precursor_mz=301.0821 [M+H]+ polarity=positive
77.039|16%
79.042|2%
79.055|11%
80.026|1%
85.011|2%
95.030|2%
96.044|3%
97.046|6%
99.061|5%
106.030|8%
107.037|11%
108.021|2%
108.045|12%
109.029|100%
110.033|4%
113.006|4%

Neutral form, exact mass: 300.0744
MolecularFormula: C13H14F2N2O2S
Proposed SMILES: Cc1occc1-c1nnc(SCC2CCC(F)(F)C2)o1
Instrument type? Bruker timsTOF Pro 2
Collision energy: 60 eV
Collision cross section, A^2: 168.2
